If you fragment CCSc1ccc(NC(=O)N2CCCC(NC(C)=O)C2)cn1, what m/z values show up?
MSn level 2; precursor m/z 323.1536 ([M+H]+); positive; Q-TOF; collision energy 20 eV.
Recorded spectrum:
Large [over 30%] | 143.119 181.044 323.154
Medium [5 to 30%] | 84.081 155.064 169.098 183.040
Small [up to 5%] | 128.071
